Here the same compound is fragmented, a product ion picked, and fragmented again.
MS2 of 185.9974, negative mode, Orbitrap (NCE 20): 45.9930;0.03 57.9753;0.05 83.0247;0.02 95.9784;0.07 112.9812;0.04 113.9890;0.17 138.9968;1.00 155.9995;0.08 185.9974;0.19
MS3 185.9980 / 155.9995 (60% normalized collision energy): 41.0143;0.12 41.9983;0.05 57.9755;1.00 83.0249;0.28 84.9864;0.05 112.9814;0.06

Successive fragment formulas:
C5H4N3O3S-, minus NO gives C5H4N2O2S-
1. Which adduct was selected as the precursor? [M-H]-
2. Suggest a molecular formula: C5H5N3O3S
3. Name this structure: Nithiamide
4. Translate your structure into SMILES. CC(=O)Nc1ncc([N+](=O)[O-])s1
